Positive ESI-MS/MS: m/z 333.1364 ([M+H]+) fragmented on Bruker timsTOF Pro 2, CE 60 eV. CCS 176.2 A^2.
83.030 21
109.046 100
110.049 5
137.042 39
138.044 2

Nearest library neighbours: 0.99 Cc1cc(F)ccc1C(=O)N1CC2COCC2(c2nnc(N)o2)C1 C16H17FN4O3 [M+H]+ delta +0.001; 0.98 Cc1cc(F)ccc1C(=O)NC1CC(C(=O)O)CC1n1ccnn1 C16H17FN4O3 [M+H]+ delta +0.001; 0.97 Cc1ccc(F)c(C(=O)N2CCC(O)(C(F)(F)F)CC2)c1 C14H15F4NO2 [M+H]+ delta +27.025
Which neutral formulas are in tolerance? C16H17FN4O3 (+2.0 ppm), C10H19F3N4O5 (-4.9 ppm), C15H21FO7 (+6.0 ppm), C19H24OS2 (+6.8 ppm), C13H21FN4O3S (-8.2 ppm); 65 CHNOPSFCl formulas within 10 ppm
Which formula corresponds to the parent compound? C16H17FN4O3
Is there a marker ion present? 109.046 = fluorobenzyl
Can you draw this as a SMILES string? Cc1ccc(C(=O)N2CC3COCC3(c3nnc(N)o3)C2)cc1F
